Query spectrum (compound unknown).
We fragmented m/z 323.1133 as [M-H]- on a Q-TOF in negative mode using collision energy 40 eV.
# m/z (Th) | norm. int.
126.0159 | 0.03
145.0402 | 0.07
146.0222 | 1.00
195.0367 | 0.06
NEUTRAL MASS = 324.1198
FORMULA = C15H15F3N4O
GROUPS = amide, pyridine, piperidine, pyrazole, trifluoromethyl
SMILES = O=C(c1cnccc1C(F)(F)F)N1CCC(c2ccn[nH]2)CC1
